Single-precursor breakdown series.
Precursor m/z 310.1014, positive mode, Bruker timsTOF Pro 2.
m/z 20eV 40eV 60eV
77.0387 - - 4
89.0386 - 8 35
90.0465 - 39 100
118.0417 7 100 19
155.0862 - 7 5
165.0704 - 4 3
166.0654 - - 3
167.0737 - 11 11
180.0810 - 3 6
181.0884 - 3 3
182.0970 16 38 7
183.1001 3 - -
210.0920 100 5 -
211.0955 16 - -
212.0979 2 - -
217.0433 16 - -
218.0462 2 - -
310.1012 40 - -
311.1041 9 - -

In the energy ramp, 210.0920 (C14H12NO+) starts as the base peak and 90.0465 (C7H6+) ends as it.
What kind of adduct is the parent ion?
[M+H]+
What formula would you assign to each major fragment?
217.0433 C11H9N2OS+, 210.0920 C14H12NO+, 182.0970 C13H12N+, 167.0737 C12H9N+, 90.0465 C7H6+, 89.0386 C7H5+
So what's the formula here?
C17H15N3OS
In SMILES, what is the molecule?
O=C(Nc1ccccc1)c1ccc(CSc2ncc[nH]2)cc1
